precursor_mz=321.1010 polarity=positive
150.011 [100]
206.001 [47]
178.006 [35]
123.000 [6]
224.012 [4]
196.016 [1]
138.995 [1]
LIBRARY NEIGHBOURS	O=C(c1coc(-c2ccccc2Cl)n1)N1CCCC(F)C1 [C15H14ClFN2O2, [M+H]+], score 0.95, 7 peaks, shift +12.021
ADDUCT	[M+H]+
CANDIDATE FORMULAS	C15H22Cl2O3 (-2.7 ppm), C16H17ClN2O3 (+3.0 ppm), C11H14F6N2O2 (-6.9 ppm), C20H17O2P (-9.0 ppm), C21H17ClO (-9.6 ppm); 75 CHNOPSFCl formulas within 10 ppm
FORMULA	C16H17ClN2O3
NAME	2-(2-chlorophenyl)-4-(3-ethoxy-3-methylazetidine-1-carbonyl)-1,3-oxazole
SMILES	CCOC1(C)CN(C(=O)c2coc(-c3ccccc3Cl)n2)C1
INSTRUMENT	Bruker timsTOF Pro 2
COLLISION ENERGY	40 eV
CCS	175.7
